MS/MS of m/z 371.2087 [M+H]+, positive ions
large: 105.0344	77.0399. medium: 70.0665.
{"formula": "C20H26N4O3", "diagnostic_ions": "105.0344 = benzoyl; 77.0399 = phenyl; 70.0665 = pyrrolinium (proline/pyrrolidine immonium)", "smiles": "CC(C)C(=O)N1CCCC1c1nc(C(C)(C)NC(=O)c2ccccc2)no1", "instrument": "Bruker timsTOF Pro 2", "collision_energy": "60 eV", "ccs": "189.0"}
